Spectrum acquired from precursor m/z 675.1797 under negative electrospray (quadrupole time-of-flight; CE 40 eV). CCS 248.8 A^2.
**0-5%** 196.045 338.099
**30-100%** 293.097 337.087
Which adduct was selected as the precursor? [2M-H]-
Candidate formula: C15H18N2O5S
